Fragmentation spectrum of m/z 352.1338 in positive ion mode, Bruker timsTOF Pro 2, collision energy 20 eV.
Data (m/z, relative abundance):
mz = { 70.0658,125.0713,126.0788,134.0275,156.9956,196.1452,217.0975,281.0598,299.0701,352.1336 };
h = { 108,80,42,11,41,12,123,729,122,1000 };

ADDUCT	[M+H]+
NEUTRAL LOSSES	C4H9N (pyrrolidine) to 281.0598
FORMULA	C16H21N3O4S
GROUPS	sulfonamide; benzene ring; pyrrolidine
NAME	2-(propan-2-yl)-5-{[4-(pyrrolidine-1-sulfonyl)phenoxy]methyl}-1,3,4-oxadiazole
SMILES	CC(C)c1nnc(COc2ccc(S(=O)(=O)N3CCCC3)cc2)o1
